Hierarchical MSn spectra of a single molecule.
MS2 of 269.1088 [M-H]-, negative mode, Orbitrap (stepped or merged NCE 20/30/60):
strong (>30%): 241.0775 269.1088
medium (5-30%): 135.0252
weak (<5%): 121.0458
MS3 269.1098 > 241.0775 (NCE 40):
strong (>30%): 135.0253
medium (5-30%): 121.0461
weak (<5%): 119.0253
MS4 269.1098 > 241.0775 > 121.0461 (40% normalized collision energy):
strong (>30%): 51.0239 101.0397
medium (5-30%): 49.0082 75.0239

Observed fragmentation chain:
C16H14FN2O- -(C2H4)-> C14H10FN2O- -(C6H4N2O)-> C8H6F-
Q: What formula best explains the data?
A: C16H15FN2O
Q: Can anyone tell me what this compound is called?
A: 1-(4-fluorophenyl)-N-(pyridin-4-yl)cyclobutane-1-carboxamide
Q: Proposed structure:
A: O=C(Nc1ccncc1)C1(c2ccc(F)cc2)CCC1
